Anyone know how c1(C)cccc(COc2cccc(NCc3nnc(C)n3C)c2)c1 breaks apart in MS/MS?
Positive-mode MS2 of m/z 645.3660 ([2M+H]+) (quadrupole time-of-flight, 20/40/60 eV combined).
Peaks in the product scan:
strong (>30%): 323.188
medium (5-30%): 98.072 226.123
weak (<5%): 105.071
CCS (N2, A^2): 245.5
